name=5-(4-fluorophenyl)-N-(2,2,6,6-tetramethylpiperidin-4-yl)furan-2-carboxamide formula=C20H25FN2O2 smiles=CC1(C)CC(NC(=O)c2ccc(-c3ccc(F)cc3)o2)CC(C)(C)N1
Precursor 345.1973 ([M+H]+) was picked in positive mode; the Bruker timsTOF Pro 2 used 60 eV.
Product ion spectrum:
+++ [above 30% of base peak]: m/z 133.045 189.035
++ [5-30%]: m/z 81.071
+ [below 5%]: m/z 79.055
